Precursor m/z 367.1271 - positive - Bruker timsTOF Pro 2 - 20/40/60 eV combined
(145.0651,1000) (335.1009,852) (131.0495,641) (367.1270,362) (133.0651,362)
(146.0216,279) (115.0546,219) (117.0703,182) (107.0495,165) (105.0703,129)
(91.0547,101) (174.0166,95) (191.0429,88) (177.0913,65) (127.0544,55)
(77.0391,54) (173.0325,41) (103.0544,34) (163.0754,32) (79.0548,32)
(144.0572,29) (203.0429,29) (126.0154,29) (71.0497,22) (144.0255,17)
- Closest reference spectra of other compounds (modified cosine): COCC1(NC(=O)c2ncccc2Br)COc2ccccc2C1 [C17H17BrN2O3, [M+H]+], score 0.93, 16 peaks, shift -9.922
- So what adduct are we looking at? [M+H]+
- Formulas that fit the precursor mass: C11H23ClF3N4O2P (-0.3 ppm), C18H17F3N2O3 (+1.9 ppm), C13H23F4O5P (-5.7 ppm), C8H21F3N8OS2 (-9.2 ppm); 120 CHNOPSFCl formulas within 10 ppm
- Formula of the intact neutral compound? C18H17F3N2O3
- What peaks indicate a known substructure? 91.0547 = benzyl/tropylium
- Structure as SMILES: COCC1(NC(=O)c2cccc(C(F)(F)F)n2)COc2ccccc2C1
- Which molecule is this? N-[3-(methoxymethyl)-3,4-dihydro-2H-1-benzopyran-3-yl]-6-(trifluoromethyl)pyridine-2-carboxamide
